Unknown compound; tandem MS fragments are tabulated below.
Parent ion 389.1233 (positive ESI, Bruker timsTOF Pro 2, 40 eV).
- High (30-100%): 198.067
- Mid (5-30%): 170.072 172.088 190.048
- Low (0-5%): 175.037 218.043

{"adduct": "[M+H]+", "formula": "C19H15F3N4O2", "smiles": "O=C(Nc1cccc(OCC(F)(F)F)c1)c1ccc(Nc2ncccn2)cc1", "name": "4-[(pyrimidin-2-yl)amino]-N-[3-(2,2,2-trifluoroethoxy)phenyl]benzamide"}
